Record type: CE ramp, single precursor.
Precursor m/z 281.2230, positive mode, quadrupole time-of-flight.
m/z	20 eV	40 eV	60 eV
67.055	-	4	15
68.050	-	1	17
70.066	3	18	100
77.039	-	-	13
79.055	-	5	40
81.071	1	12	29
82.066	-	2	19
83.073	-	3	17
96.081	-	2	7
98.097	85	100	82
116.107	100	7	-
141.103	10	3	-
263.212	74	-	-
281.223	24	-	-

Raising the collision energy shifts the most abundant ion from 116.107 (C6H14NO+) to 70.066 (C4H8N+).
Identify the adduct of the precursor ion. [M+H]+. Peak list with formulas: 263.212 C16H27N2O+; 141.103 C7H13N2O+; 116.107 C6H14NO+; 98.097 C6H12N+; 83.073 C5H9N+; 82.066 C5H8N+; 81.071 C6H9+; 79.055 C6H7+. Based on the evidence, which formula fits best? C16H28N2O2. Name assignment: 1-({[1,1'-bi(cyclobutane)]-1-yl}methyl)-3-[(1-hydroxycyclobutyl)methyl]-3-methylurea. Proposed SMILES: C1CC(C2(CNC(=O)N(C)CC3(O)CCC3)CCC2)C1.
